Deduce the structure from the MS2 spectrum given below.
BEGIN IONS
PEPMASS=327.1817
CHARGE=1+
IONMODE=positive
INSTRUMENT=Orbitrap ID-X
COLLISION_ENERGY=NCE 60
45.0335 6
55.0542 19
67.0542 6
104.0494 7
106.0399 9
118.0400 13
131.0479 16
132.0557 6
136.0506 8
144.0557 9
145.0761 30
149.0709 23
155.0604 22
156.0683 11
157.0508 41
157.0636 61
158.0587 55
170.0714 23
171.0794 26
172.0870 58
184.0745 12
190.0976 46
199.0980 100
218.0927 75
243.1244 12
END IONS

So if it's [M+H]+, the molecule itself is 327.1817 - 1.0073 = 326.1744 Da.
16 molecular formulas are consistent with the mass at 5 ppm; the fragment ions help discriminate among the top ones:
C9H24FN8O2P +0.1 ppm, 68%
C18H22N4O2 +0.5 ppm, 100%
C11H22N10S -1.7 ppm, 58%
C13H22F4N4O +4.4 ppm, 29%
The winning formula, C18H22N4O2, shows a +0.5 ppm deviation and RDBE 10.
Product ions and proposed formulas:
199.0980 C11H11N4+, loss of C7H12O2
172.0870 C10H10N3+, loss of C8H13NO2
158.0587 C8H6N4+, loss of C10H17O2
157.0636 C9H7N3+, loss of C9H16NO2
157.0508 C8H5N4+, loss of C10H18O2
Substructure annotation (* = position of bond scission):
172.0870 *c1ccnc2nc(CC3CC3)[nH]c12
The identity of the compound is O=C(c1ccnc2nc(CC3CC3)[nH]c12)N1CCOCC12CCC2, formula C18H22N4O2.
